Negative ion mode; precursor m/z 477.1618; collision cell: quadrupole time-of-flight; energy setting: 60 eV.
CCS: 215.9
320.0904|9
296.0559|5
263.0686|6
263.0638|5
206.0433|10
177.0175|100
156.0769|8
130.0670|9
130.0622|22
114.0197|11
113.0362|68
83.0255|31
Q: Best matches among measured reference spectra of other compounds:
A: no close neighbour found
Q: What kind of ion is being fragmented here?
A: [M+HCOO]-
Q: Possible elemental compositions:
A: C21H25FN4O3S (+1.1 ppm), C21H20N8O3 (-5.2 ppm), C19H29ClN2O7 (-6.3 ppm), C15H32N2O8S2 (+8.3 ppm); 197 CHNOPSFCl formulas within 10 ppm
Q: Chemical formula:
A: C21H25FN4O3S
Q: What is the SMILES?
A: s1c(CN2CCN(C(=O)CNC(=O)CNC(C)=O)CC2)ccc1-c1ccccc1F
